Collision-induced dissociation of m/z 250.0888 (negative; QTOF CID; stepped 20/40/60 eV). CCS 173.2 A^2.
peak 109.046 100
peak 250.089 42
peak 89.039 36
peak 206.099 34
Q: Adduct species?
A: [M-H]-
Q: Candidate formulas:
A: C13H14FNO3 (+1.2 ppm), C10H19Cl2N3 (+1.9 ppm), C10H15F2NO4 (-3.3 ppm), C13H17NO2S (-7.7 ppm), C8H17N3O4S (+8.4 ppm); 16 CHNOPSFCl formulas within 10 ppm
Q: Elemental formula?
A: C13H14FNO3
Q: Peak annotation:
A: 206.099 C12H13FNO-; 109.046 C7H6F-; 89.039 C7H5-
Q: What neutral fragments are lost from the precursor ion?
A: CO2 (carbon dioxide) to 206.099
Q: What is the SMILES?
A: Fc1cc(C)ccc1C(=O)N1CCC(C(=O)O)C1
